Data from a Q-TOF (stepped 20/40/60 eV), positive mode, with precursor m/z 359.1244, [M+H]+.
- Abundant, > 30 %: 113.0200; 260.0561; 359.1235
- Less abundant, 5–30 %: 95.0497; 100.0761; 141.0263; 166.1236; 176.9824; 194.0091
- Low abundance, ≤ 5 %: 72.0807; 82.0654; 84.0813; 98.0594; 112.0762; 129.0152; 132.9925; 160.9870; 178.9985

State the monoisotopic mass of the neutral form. 358.1163
MS2 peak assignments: 260.0561 C11H12F2NO2S+; 194.0091 C6H6F2NO2S+; 176.9824 C6H3F2O2S+; 113.0200 C6H3F2+; 112.0762 C6H10NO+; 100.0761 C5H10NO+; 95.0497 C6H7O+; 84.0813 C5H10N+
Give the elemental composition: C16H20F2N2O3S
Equivalents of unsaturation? 7
Elucidated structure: O=C(NCC1CC1)C1(NS(=O)(=O)c2cccc(F)c2F)CCCC1
